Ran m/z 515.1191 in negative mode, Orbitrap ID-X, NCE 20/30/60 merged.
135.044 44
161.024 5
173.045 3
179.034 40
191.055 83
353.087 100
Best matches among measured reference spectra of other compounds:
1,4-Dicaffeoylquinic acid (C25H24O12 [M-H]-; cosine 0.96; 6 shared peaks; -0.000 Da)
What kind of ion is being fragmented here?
[M-H]-
Neutral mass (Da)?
516.1268
Top-ranked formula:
C25H24O12
Chemical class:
Organooxygen compounds / Alcohols and polyols
Biosynthesis-based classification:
Shikimates and Phenylpropanoids > Phenylpropanoids (C6-C3)
Best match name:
Dicaffeoylquinic acid
Assigned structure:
O=C(C=Cc1ccc(O)c(O)c1)OC1CC(O)(C(=O)O)CC(OC(=O)C=Cc2ccc(O)c(O)c2)C1O
Which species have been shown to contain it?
Ipomoea batatas, Solidago canadensis, Pyrus communis and 44 more
